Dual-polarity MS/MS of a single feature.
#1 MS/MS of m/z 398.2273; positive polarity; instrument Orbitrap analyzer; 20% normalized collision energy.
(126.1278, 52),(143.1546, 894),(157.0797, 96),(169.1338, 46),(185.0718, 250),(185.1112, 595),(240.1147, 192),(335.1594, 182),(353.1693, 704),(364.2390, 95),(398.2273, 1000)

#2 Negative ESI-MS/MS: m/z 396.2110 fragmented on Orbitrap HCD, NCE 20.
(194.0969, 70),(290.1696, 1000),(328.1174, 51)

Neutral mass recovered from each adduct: 397.2200 from 398.2273 as [M+H]+, 397.2183 from 396.2110 as [M-H]-.
- Anyone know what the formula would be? C23H31N3OS
- For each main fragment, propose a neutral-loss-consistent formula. from the [M+H]+ precursor, 353.1693 C21H25N2OS+, 335.1594 C21H23N2S+, 185.1112 C9H17N2S+, 157.0797 C7H13N2S+, 143.1546 C8H19N2+
- Resolved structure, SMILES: c1ccccc1C(NC(=S)NC1CCCCC1N(C)C)C(O)c1ccccc1
